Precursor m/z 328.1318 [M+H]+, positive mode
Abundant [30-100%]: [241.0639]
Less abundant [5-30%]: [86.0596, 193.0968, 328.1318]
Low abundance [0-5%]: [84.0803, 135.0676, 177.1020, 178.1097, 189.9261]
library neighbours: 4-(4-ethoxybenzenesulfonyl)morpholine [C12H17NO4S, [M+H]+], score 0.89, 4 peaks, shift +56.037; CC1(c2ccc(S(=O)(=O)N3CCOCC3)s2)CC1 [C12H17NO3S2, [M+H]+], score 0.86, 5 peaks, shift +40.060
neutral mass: 327.1253
formula: C14H21N3O4S
fragments: 241.0639 C10H13N2O3S+; 86.0596 C4H8NO+
groups: lactam, sulfonamide, morpholine
name: 2-ETHYL-8-(MORPHOLINE-4-SULFONYL)-1H,2H,3H,4H,5H-PYRROLO[1,2-A][1,4]DIAZEPIN-1-ONE
smiles: O=S(=O)(c1cc2n(c1)CCCN(CC)C2=O)N1CCOCC1
instrument: Orbitrap ID-X
collision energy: NCE 30%
